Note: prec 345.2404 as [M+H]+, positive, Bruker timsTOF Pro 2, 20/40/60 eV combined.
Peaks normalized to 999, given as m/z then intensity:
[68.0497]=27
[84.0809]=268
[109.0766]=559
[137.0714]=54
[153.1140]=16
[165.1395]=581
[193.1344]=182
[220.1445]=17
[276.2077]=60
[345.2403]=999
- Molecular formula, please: C18H28N6O
- Enter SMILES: c1(C)c(CC(=O)N2CCCC(n3cncn3)C2)c(C)nn1CC(C)C
